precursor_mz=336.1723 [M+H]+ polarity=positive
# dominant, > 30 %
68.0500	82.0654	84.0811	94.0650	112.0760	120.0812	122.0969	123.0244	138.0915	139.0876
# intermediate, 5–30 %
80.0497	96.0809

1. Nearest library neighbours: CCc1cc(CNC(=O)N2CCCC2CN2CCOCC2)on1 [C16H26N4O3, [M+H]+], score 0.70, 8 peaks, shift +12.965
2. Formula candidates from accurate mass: C18H26NO3P (0.0 ppm), C17H22FN3O3 (+1.5 ppm), C14H26ClF4NO (+3.3 ppm); 34 CHNOPSFCl formulas within 10 ppm
3. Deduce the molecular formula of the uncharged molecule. C17H22FN3O3
4. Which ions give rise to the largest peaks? 138.0915 C8H12NO+, 112.0760 C6H10NO+, 84.0811 C5H10N+, 82.0654 C5H8N+, 68.0500 C4H6N+
5. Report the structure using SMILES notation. COCC(O)CN1CCCCC1c1nnc(-c2ccccc2F)o1
6. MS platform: Bruker timsTOF Pro 2
7. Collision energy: 60 eV
8. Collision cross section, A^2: 177.2
